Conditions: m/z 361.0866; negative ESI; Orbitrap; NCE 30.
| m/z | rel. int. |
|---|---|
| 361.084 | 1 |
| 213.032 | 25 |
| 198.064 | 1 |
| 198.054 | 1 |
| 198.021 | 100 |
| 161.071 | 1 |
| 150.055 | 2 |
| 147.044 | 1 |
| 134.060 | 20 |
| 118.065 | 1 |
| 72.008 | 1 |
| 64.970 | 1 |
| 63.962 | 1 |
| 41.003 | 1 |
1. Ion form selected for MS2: [M-H]-
2. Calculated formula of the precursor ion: C17H17N2O5S-
3. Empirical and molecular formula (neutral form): C17H18N2O5S
4. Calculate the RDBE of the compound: 10
5. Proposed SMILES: CC(=O)Nc1ccc(S(=O)(=O)NC(Cc2ccccc2)C(=O)O)cc1
